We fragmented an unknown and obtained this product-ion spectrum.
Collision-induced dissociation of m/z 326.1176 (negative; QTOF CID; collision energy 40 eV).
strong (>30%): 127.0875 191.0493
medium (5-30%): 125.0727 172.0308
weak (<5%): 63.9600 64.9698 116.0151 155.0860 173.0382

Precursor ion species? [M-H]-
Write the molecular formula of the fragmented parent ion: C14H20N3O4S-
Neutral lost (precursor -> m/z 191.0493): C8H9NO
What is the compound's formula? C14H21N3O4S
Functional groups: lactam, sulfonamide, pyrrolidine, furan
Structure, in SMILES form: c1coc(C2CCCN2S(=O)(=O)NC2CCC(=O)N(C)C2)c1
